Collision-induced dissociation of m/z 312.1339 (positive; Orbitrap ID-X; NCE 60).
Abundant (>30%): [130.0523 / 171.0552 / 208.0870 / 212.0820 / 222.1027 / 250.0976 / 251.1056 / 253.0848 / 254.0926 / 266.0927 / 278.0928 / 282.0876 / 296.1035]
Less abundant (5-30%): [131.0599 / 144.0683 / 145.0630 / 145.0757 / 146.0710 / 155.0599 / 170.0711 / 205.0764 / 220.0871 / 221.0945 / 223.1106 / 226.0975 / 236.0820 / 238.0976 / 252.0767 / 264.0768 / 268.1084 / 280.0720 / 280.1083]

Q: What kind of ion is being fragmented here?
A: [M+H]+
Q: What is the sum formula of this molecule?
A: C17H17N3O3
Q: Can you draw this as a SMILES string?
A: COc1cc(Nc2ncnc3ccccc23)cc(OC)c1OC
Q: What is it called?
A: 3,4,5-trimethoxy-N-[(4E)-quinazolin-4(1H)-ylidene]aniline
